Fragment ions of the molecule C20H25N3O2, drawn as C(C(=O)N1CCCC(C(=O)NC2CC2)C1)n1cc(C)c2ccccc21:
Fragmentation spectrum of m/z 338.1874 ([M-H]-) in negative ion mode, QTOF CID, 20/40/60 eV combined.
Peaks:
LARGE (> 30 %): 167.119,338.188
MEDIUM (5–30 %): 110.061,170.062
SMALL (≤ 5 %): 83.051,98.061,130.064,138.092
Ion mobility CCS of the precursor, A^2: 187.0
